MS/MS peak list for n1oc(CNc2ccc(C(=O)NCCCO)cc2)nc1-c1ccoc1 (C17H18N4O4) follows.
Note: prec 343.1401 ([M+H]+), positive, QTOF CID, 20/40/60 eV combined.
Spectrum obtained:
short [≤ 5 %] at m/z 184.0879,211.0503,212.0820 [C12H10N3O+],240.0772 [C13H10N3O2+].
medium [5–30 %] at m/z 77.0397 [C6H5+],78.0350,104.0503 [C7H6N+].
tall [> 30 %] at m/z 132.0450 [C8H6NO+],268.0724 [C14H10N3O3+].
CCS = 191.8
